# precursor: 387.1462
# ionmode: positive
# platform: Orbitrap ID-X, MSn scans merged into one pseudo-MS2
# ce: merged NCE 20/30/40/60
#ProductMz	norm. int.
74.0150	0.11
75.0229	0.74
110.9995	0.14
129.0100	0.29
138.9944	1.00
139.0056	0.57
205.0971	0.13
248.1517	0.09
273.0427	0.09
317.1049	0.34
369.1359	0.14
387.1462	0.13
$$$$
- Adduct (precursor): [M+H]+
- Anyone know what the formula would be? C21H23ClN2O3
- What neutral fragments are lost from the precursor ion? H2O (water) to 369.1359
- What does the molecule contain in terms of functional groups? amide, lactam, benzene ring, aryl chloride
- What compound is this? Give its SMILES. CCCN1C(=O)C(C)(C)COc2ccc(NC(=O)c3ccc(Cl)cc3)cc21
